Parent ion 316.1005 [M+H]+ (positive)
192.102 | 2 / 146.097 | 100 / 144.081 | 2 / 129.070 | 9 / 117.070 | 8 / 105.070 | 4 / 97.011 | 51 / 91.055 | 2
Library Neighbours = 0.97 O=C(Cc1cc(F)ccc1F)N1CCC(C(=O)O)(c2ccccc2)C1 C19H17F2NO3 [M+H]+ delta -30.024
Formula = C17H17NO3S
Fragments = 146.097 C10H12N+, 129.070 C10H9+, 117.070 C9H9+, 105.070 C8H9+, 97.011 C5H5S+
Smiles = O=C(Cc1ccsc1)N1CCC(C(=O)O)(c2ccccc2)C1
Instrument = Bruker timsTOF Pro 2
Collision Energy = 40 eV
Ccs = 173.4
